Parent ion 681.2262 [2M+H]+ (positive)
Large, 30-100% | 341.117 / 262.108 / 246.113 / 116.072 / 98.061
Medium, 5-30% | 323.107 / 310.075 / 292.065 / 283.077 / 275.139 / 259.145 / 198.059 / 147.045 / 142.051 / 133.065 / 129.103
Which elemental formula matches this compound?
C15H20N2O5S
Any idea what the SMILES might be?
CNS(=O)(=O)c1ccc(CCC(=O)N2CCC(C(=O)O)C2)cc1
Which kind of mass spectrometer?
Bruker timsTOF Pro 2
Energy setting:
60 eV
CCS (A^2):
243.5
